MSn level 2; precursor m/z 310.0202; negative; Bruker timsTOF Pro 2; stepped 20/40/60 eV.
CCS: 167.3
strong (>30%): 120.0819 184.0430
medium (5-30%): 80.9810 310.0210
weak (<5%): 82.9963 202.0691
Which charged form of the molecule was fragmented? [M-H]-. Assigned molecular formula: C13H13NO4S2. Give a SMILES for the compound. Cc1cccc(NS(=O)(=O)c2cc(C(=O)O)cs2)c1C.
